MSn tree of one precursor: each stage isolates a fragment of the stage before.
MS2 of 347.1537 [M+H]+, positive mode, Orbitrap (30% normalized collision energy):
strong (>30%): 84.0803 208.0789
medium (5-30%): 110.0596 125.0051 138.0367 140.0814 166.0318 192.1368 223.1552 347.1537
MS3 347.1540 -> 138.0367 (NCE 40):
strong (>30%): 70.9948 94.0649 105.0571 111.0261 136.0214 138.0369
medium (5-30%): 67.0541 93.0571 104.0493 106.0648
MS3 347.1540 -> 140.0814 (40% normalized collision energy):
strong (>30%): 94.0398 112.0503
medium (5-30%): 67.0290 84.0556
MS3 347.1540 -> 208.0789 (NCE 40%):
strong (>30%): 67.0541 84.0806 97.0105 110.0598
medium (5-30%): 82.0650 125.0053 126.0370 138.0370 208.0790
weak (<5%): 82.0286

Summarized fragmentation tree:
C17H23N4O2S+ -(C10H15N3O2)-> C7H8NS+
C17H23N4O2S+ -(C11H13NOS)-> C6H10N3O+
C17H23N4O2S+ -(C6H9N3O)-> C11H14NOS+
formula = C17H22N4O2S
smiles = C1CC(Nc2nccnc2OCC)CCN1C(=O)Cc1cccs1
name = 1-{4-[(3-ETHOXYPYRAZIN-2-YL)AMINO]PIPERIDIN-1-YL}-2-(THIOPHEN-2-YL)ETHAN-1-ONE
